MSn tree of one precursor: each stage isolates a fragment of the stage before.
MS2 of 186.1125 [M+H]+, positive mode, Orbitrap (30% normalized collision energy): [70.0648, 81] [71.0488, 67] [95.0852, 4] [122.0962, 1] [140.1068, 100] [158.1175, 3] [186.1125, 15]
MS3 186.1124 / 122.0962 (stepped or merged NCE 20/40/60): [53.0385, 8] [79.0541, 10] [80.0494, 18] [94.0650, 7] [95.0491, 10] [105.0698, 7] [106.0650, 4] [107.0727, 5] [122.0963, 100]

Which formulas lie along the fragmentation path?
C9H16NO3+, minus CH4O3 gives C8H12N+
formula: C9H15NO3
name: 3-(Oxolan-2-yl)pyrrolidine-2-carboxylic acid
smiles: O=C(O)C1NCCC1C1CCCO1
